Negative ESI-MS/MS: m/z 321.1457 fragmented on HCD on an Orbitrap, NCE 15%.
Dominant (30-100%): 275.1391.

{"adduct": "[M+HCOO]-", "formula": "C15H20N2O3", "neutral_losses": "CH2O2 (formic acid from the adduct) to 275.1391", "smiles": "CNC(=O)C1CCCCN1C(=O)c1ccc(C)c(O)c1", "name": "1-(3-hydroxy-4-methylbenzoyl)-N-methylpiperidine-2-carboxamide"}
